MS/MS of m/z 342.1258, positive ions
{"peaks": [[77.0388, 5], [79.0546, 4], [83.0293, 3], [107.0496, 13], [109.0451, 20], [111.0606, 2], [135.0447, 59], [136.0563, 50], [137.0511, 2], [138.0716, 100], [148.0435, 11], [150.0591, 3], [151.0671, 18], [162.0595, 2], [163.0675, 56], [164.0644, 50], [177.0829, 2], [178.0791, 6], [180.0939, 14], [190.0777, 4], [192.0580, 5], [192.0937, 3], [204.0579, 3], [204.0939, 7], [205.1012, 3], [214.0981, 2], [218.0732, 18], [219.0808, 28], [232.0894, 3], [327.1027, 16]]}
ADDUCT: [M+H]+
NEUTRAL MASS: 341.1176
CANDIDATE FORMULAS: C12H22Cl2FN5O (-0.1 ppm), C13H19F4N3OS (+0.1 ppm), C18H16FN3O3 (+2.8 ppm), C16H15F4N3O (+10.0 ppm); 65 CHNOPSFCl formulas within 10 ppm
FORMULA: C18H16FN3O3
FRAGMENTS: 164.0644 C8H7FN3+, 138.0716 C8H9FN+, 136.0563 C8H7FN+
GROUPS: aniline nitrogen; benzene ring; aryl fluoride
SMILES: c1cccc2c1OCC(c1nc(CNc3ccc(F)c(C)c3)no1)O2
NAME: N-{[5-(2,3-dihydro-1,4-benzodioxin-2-yl)-1,2,4-oxadiazol-3-yl]methyl}-4-fluoro-3-methylaniline
INSTRUMENT: Bruker timsTOF Pro 2
COLLISION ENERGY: 40 eV
CCS: 181.6
